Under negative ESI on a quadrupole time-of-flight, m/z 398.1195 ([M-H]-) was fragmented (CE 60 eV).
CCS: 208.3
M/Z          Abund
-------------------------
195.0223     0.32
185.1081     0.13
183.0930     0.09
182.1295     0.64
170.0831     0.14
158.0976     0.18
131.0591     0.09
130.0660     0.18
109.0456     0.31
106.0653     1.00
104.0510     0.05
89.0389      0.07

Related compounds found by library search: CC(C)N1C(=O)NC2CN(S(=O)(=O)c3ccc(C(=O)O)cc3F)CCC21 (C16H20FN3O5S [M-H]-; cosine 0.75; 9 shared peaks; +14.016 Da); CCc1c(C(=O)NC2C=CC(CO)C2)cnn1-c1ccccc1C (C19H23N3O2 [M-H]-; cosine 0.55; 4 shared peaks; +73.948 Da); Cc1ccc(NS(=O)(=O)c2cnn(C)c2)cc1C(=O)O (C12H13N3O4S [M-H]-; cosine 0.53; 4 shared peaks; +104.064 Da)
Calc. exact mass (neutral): 399.1264
Q: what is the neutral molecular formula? C17H22FN3O5S
Peak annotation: 182.1295 C9H16N3O-; 109.0456 C7H6F-; 106.0653 C7H8N-; 104.0510 C7H6N-; 89.0389 C7H5-
What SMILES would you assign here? C1C2NC(=O)N(C(C)C)C2CCN1S(=O)(=O)c1cc(C)cc(C(=O)O)c1F
